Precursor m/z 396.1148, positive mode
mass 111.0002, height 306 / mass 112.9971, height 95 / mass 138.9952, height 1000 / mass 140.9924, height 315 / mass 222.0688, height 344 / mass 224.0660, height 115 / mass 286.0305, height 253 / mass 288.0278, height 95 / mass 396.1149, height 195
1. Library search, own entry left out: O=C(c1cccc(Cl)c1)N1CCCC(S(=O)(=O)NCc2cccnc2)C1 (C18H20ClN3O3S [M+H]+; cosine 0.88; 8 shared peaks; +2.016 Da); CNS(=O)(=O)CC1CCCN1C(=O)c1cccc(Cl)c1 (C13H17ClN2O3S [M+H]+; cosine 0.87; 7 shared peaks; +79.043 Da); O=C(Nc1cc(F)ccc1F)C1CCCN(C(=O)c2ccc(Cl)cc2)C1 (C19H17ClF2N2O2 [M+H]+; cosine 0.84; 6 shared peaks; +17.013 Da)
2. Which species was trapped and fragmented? [M+H]+
3. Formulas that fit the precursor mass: C14H23FN3O5PS (-1.2 ppm), C18H22ClN3O3S (+1.2 ppm), C14H18FN9S2 (-9.0 ppm); 165 CHNOPSFCl formulas within 10 ppm
4. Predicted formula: C18H22ClN3O3S
5. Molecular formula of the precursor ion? C18H23ClN3O3S+
6. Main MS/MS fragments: 286.0305 C12H13ClNO3S+, 222.0688 C12H13ClNO+, 138.9952 C7H4ClO+, 111.0002 C6H4Cl+
7. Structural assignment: N#CC1CCN(S(=O)(=O)C2CCCN(C(=O)c3cccc(Cl)c3)C2)CC1
8. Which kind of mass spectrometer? Bruker timsTOF Pro 2
9. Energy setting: stepped 20/40/60 eV
10. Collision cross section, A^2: 192.2
